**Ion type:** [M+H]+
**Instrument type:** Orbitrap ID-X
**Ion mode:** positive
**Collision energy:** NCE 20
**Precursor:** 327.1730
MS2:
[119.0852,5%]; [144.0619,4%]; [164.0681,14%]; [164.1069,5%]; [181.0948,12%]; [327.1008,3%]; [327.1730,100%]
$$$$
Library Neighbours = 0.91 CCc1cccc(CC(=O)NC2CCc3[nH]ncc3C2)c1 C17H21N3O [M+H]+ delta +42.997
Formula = C16H26N2O3S
Fragments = 119.0852 C9H11+
Smiles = COCC(C)CS(=O)(=O)N1CCCC1CCc1ccccn1
